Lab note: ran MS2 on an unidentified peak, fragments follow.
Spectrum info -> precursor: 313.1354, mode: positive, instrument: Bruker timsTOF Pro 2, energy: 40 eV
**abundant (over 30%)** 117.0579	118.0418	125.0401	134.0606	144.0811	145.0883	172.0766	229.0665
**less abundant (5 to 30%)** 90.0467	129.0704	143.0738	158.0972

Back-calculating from [M+H]+, 313.1354 - 1.0073 yields a neutral mass of 312.1281 Da.
formula_candidates=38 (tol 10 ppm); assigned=C18H17FN2O2; error=+2.3 ppm; rdbe=11
Candidate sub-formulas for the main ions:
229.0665 C14H10FO2+, loss of C4H8N2
145.0883 C10H11N+, loss of C8H7FNO2
144.0811 C10H10N+, loss of C8H8FNO2
125.0401 C7H6FO+, loss of C11H12N2O
118.0418 C8H6O+, loss of C10H12FN2O
90.0467 C7H6+, loss of C11H12FN2O2
Record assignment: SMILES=Fc1cccc(OCc2cccc(C(=O)NCC(C)C#N)c2)c1; formula=C18H17FN2O2
Stereo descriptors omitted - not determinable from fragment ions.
